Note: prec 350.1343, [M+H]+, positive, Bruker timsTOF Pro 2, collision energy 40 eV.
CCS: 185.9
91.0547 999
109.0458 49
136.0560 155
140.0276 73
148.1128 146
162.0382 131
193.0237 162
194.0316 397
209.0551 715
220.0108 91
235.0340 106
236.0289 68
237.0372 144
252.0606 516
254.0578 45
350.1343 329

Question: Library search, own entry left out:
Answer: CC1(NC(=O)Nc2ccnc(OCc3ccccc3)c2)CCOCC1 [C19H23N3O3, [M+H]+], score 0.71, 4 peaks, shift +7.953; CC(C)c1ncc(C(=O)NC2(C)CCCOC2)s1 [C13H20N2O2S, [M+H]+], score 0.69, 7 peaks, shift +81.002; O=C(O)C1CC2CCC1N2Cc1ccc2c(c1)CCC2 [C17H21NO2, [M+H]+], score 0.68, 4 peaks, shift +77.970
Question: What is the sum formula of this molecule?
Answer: C17H20FN3O2S
Question: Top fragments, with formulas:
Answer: 252.0606 C11H11FN3OS+; 235.0340 C11H8FN2OS+; 209.0551 C10H10FN2S+; 194.0316 C9H7FN2S+; 193.0237 C9H6FN2S+
Question: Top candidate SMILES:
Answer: CSc1ncc(C(=O)NC2CCC(O)CC2)n1-c1ccc(F)cc1
